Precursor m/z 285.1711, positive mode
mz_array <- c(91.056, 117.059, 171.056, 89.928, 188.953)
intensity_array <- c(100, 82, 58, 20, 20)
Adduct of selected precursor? [M+H]+. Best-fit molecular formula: C16H20N4O. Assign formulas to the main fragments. 171.056 C10H7N2O+. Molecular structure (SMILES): NCC1CCC(NC(=O)c2ccnn2-c2ccccc2)C1. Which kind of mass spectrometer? Bruker timsTOF Pro 2. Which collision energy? 40 eV. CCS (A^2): 218.2.
